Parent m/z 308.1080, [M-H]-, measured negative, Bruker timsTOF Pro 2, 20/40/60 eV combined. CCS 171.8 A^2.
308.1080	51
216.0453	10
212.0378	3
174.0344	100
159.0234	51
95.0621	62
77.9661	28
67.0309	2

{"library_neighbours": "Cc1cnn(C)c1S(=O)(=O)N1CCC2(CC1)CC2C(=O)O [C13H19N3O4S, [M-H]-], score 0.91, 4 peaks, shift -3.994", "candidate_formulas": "C14H19N3O3S (+1.8 ppm), C10H18F2N5O2P (-4.3 ppm), C14H19F4NS (-7.0 ppm), C12H18F3N3OS (+9.7 ppm); 38 CHNOPSFCl formulas within 10 ppm", "formula": "C14H19N3O3S", "neutral_losses": "C7H8 (toluene) to 216.0453", "smiles": "CCn1cc(S(=O)(=O)NC(CO)Cc2ccccc2)cn1"}
